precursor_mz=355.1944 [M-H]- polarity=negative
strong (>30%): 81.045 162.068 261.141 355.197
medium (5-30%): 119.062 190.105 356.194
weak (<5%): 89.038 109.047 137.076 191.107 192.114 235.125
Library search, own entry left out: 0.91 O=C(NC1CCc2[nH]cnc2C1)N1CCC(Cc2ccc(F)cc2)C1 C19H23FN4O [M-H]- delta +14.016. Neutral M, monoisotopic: 356.2012. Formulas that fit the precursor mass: C20H25FN4O (+1.2 ppm), C19H30ClFN2O (-3.9 ppm), C13H22F2N10 (+5.6 ppm), C16H31ClF2N2O2 (-7.1 ppm), C10H29N8O4P (-9.2 ppm); 44 CHNOPSFCl formulas within 10 ppm. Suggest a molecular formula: C20H25FN4O. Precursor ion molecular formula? C20H24FN4O-. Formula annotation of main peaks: 261.141 C15H18FN2O-; 162.068 C8H8N3O-; 81.045 C4H5N2-. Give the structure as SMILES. Cc1cc(F)ccc1C1CCN(C(=O)NC2CCc3[nH]cnc3C2)CC1. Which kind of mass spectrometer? Bruker timsTOF Pro 2. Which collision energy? 40 eV. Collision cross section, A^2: 184.6.
